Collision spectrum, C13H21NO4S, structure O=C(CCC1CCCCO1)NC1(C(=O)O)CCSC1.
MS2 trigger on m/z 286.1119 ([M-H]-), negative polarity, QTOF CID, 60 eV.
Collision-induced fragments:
83.051   9 C5H7O- / 98.061   13 C5H8NO- / 107.050   17 C7H7O- / 109.066   100 C7H9O- / 109.071   30 / 111.081   81 C7H11O- / 119.053   11 / 125.099   10 C8H13O- / 139.078   22 C8H11O2- / 146.028   5 C5H8NO2S- /
150.092   6 C9H12NO- / 155.107   9 / 166.124   41 C10H16NO- / 178.123   8 C11H16NO- / 196.135   10 C11H18NO2- / 196.143   11
CCS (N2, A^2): 171.4
